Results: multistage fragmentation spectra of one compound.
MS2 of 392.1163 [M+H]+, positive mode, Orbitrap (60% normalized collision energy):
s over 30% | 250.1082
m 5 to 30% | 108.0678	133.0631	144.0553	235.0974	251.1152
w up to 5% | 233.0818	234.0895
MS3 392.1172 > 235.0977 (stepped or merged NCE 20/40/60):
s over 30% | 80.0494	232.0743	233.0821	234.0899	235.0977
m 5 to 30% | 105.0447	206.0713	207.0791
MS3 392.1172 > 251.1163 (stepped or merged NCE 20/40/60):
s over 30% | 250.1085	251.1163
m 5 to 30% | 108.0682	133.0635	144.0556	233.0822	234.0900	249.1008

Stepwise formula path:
C20H18N5O2S+ -(C6H7NO2S)-> C14H11N4+
C20H18N5O2S+ -(C6H5O2S)-> C14H13N5+
Based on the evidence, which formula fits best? C20H17N5O2S. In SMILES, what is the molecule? Nc1ccc(Nc2nc3ccccc3nc2NS(=O)(=O)c2ccccc2)cc1.
